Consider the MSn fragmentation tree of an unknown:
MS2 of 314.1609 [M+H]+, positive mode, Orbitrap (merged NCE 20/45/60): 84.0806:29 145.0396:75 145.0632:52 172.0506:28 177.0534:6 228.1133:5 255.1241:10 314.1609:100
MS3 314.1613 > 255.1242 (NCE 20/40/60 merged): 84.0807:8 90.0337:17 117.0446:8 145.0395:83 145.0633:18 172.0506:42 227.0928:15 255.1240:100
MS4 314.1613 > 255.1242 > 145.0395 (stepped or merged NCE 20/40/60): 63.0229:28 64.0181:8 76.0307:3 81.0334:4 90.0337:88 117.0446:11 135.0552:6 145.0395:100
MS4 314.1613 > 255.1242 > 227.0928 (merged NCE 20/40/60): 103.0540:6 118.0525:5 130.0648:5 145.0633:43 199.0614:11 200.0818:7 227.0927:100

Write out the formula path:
C16H20N5O2+ -(C2H5NO)-> C14H15N4O+ -(C2H4)-> C12H11N4O+
{"formula": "C16H19N5O2", "smiles": "C(=O)(c1ccc(-n2cnnc2)cc1)N1CCCCC1C(=O)NC"}
